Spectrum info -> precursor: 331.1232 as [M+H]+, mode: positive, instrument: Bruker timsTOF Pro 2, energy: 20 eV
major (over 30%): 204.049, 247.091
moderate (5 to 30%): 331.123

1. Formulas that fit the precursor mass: C16H18N4O2S (+2.7 ppm), C13H28ClO3PS (-7.9 ppm), C12H22Cl2F2N4 (-9.2 ppm), C21H18N2S (-9.5 ppm); 69 CHNOPSFCl formulas within 10 ppm
2. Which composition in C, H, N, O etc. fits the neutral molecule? C16H18N4O2S
3. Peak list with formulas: 247.091 C13H15N2OS+; 204.049 C11H10NOS+
4. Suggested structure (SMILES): COc1ccc(-c2nc(CN(C)Cc3noc(C)n3)cs2)cc1
5. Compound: {[2-(4-methoxyphenyl)-1,3-thiazol-4-yl]methyl}(methyl)[(5-methyl-1,2,4-oxadiazol-3-yl)methyl]amine
